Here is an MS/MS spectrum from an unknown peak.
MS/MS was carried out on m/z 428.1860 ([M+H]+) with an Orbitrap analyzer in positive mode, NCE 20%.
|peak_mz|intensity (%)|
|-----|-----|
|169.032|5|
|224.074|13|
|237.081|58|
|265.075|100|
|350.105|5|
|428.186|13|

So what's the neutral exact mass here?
427.1790
State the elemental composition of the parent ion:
C20H26N7O2S+
The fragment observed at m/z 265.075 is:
C11H13N4O2S+
Which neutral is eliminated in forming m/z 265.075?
C9H13N3
Formula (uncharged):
C20H25N7O2S
Compound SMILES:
O=C(C1CCCN1c1nnc(N2CCCC2=O)s1)N1CCN(c2ccccn2)CC1
